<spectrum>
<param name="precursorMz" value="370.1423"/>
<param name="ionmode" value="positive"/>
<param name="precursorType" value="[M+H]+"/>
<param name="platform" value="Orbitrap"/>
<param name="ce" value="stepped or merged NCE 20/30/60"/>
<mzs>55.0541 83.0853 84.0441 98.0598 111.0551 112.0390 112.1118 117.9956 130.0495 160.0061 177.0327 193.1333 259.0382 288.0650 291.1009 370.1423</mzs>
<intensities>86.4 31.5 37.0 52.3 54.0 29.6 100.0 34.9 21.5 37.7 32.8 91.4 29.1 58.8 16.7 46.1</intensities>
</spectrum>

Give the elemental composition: C16H23N3O5S. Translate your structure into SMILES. Cc1noc(C)c1S(=O)(=O)NC(=O)C1CC(=O)N(C2CCCCC2)C1.
